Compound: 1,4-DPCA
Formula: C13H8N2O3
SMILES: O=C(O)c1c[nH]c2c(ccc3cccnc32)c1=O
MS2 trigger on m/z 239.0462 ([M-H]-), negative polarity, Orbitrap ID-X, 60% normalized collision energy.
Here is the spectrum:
65.998	4
167.061	12	C11H7N2-
168.045	6
195.056	100	C12H7N2O-
